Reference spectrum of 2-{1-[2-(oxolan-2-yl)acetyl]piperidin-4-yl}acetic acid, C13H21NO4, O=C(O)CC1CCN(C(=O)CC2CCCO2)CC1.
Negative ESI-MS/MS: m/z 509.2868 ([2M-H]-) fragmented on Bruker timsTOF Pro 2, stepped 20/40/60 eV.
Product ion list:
142.087 12 C7H12NO2-
180.140 3 C11H18NO-
210.151 2 C12H20NO2-
254.140 100 C13H20NO4-
